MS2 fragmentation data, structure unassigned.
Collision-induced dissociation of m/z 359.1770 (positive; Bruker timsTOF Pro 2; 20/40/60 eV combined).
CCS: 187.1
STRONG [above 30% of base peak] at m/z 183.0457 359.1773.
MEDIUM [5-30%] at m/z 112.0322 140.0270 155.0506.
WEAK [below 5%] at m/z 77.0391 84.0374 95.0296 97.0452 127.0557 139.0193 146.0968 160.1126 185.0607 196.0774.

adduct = [M+H]+
neutral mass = 358.1693
diagnostic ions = 77.0391 = phenyl
formula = C20H23FN2O3
rdbe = 10
name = 2-fluoro-4,5-dimethoxy-N-[(1-methyl-1,2,3,4-tetrahydroquinolin-3-yl)methyl]benzamide
smiles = COc1cc(F)c(C(=O)NCC2Cc3ccccc3N(C)C2)cc1OC
